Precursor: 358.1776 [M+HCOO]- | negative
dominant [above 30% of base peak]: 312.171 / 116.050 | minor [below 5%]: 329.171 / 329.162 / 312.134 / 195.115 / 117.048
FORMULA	C18H23N3O2
FRAGMENTS	312.171 C18H22N3O2-; 195.115 C10H15N2O2-; 116.050 C8H6N-
NEUTRAL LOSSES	CH2O2 (formic acid from the adduct) to 312.171
SMILES	N#Cc1ccc(CC(=O)NC2CCCC2N2CCC(O)C2)cc1
INSTRUMENT	Bruker timsTOF Pro 2
COLLISION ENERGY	20 eV
CCS	195.8
